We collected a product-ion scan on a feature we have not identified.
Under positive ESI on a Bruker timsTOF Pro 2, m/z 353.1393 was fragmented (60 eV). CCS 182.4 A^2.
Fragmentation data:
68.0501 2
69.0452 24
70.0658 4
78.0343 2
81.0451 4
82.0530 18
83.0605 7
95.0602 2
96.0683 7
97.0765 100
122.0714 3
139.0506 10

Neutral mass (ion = [M+H]+): 353.1393 - 1.0073 = 352.1320 Da.
Mass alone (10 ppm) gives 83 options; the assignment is C14H20N6O3S, error +0.7 ppm, RDBE 8.
Peak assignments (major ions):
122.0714 C6H8N3+, loss of C8H13N3O3S
97.0765 C5H9N2+, loss of C9H12N4O3S
96.0683 C5H8N2+, loss of C9H13N4O3S
83.0605 C4H7N2+, loss of C10H14N4O3S
82.0530 C4H6N2+, loss of C10H15N4O3S
81.0451 C4H5N2+, loss of C10H16N4O3S
70.0658 C4H8N+, loss of C10H13N5O3S
69.0452 C3H5N2+, loss of C11H16N4O3S
Fragment-to-structure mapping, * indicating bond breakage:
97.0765 *C1CN(*)CCN1C
83.0605 *C(*)c1ncc[nH]1
82.0530 *C(*)c1ncc[nH]1
81.0451 *C(*)c1ncc[nH]1
The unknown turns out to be 4-{[3-(1H-imidazol-2-yl)-4-methylpiperazin-1-yl]sulfonyl}-1-methyl-1H-pyrrole-2-carboxamide; its formula is C14H20N6O3S and its SMILES is CN1CCN(S(=O)(=O)c2cc(C(N)=O)n(C)c2)CC1c1ncc[nH]1.
